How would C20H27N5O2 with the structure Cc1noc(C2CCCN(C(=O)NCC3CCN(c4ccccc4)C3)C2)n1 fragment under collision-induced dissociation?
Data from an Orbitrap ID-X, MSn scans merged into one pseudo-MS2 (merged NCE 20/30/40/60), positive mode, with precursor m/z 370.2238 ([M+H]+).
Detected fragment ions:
{51.0229, 5%} [C4H3+] / {55.0542, 7%} [C4H7+] / {77.0385, 14%} [C6H5+] / {82.0651, 3%} [C5H8N+] / {95.0491, 14%} [C6H7O+] / {104.0494, 9%} [C7H6N+] / {106.0651, 19%} [C7H8N+] / {115.0542, 12%} [C9H7+] / {116.0620, 4%} [C9H8+] / {117.0573, 8%} [C8H7N+] / {118.0651, 4%} [C8H8N+] / {130.0651, 4%} [C9H8N+] / {132.0808, 8%} [C9H10N+] / {139.0865, 20%} [C7H11N2O+] / {143.0729, 27%} [C10H9N+] / {156.0808, 4%} [C11H10N+] / {158.0964, 100%} [C11H12N+] / {160.1121, 45%} [C11H14N+] / {168.1132, 20%} [C8H14N3O+] / {203.1179, 52%} [C12H15N2O+]
